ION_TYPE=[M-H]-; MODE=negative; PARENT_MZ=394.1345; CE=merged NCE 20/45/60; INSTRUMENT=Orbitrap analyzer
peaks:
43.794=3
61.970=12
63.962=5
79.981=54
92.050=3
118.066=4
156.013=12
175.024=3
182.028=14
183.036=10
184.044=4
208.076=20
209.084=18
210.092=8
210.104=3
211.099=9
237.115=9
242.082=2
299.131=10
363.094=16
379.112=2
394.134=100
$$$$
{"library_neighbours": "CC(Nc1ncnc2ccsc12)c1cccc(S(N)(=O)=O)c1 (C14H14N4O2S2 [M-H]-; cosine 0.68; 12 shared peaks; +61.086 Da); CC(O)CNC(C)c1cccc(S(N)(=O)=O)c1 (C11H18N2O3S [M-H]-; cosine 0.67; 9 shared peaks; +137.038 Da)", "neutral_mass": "395.1416", "formula": "C20H21N5O2S", "fragments": "363.094 C19H15N4O2S-; 209.084 C12H9N4-; 79.981 H2NO2S-", "groups": "sulfonamide; benzene ring; pyridine; pyrimidine", "smiles": "CC(Nc1nc(-c2cccnc2)nc2c1CCC2)c1cccc(S(N)(=O)=O)c1"}
